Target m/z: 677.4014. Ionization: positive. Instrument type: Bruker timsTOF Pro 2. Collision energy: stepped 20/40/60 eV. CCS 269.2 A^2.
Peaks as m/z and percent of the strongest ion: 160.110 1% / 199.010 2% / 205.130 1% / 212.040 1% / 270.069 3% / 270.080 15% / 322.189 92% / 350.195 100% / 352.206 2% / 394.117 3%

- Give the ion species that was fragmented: [2M+Na]+
- MONOISOTOPIC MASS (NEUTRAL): 327.2059
- Elemental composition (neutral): C18H25N5O
- Key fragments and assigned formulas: 350.195 C18H25N5NaO+
- Propose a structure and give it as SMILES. Cc1ccccc1-c1nnn(CC(=O)NC2CCCC(C)C2C)n1
- Structure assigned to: N-(2,3-dimethylcyclohexyl)-2-[5-(2-methylphenyl)-2H-1,2,3,4-tetrazol-2-yl]acetamide
